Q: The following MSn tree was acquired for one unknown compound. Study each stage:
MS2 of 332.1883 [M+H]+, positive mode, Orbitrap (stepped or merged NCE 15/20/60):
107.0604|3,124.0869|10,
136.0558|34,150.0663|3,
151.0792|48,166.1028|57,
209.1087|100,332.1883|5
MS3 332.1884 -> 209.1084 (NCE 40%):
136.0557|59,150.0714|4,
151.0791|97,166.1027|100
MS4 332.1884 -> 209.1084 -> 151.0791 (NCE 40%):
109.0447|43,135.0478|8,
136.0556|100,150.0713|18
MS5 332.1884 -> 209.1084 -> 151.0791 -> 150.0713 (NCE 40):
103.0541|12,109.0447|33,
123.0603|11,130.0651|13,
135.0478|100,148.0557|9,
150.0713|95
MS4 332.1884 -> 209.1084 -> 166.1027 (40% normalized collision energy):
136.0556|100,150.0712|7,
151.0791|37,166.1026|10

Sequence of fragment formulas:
C17H23FN5O+ -(C6H9N3)-> C11H14FN2O+ -(C2H4NO)-> C9H10FN+ -(H)-> C9H9FN+
C17H23FN5O+ -(C6H9N3)-> C11H14FN2O+ -(CHNO)-> C10H13FN+
FORMULA: C17H22FN5O
NAME: 1-{1-[2-(dimethylamino)-5-fluorophenyl]ethyl}-3-[(2-methylpyrimidin-4-yl)methyl]urea
SMILES: Cc1nccc(CNC(=O)NC(C)c2cc(F)ccc2N(C)C)n1
